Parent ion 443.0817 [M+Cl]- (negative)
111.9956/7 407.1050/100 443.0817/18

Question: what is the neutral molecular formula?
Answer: C19H22Cl2N4O2
Question: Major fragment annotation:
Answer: 407.1050 C19H21Cl2N4O2-; 111.9956 C5H3ClN-
Question: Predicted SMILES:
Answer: CC(C)CC(CN(C)C(=O)c1ccncc1Cl)NC(=O)c1ccncc1Cl
Question: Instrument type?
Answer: Orbitrap ID-X
Question: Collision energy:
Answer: NCE 15/20/60 merged
